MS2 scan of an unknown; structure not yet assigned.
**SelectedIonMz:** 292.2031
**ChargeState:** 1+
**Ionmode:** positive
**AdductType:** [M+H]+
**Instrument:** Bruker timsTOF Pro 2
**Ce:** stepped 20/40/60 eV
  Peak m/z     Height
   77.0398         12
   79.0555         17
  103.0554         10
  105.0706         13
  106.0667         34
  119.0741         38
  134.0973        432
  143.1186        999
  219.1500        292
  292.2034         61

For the [M+H]+ case the neutral comes to 292.2031 - 1.0073 = 291.1958 Da.
Candidates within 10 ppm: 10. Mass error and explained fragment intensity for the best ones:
C13H26FN3O3 0.0 ppm, 57%
C16H25N3O2 +3.9 ppm, 100%
C11H23F2N7 -8.5 ppm, 57%
C9H22FN9O +9.2 ppm, 75%
Fragment-based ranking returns C16H25N3O2; error = +3.9 ppm, RDBE = 6.
Assigned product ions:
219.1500 C13H19N2O+, loss of C3H7NO
143.1186 C7H15N2O+, loss of C9H11NO
134.0973 C9H12N+, loss of C7H14N2O2
119.0741 C8H9N+, loss of C8H17N2O2
106.0667 C7H8N+, loss of C9H18N2O2
Bond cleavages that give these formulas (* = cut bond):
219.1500 *CN(CC)CC(=O)Nc1cccc(CC)c1
143.1186 *CN(CC)CC(=O)NCC
119.0741 *Nc1cccc(CC)c1
106.0667 *Cc1cccc(N*)c1
Our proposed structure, CCNC(=O)CN(CC)CC(=O)Nc1cccc(CC)c1, matches the formula C16H25N3O2.
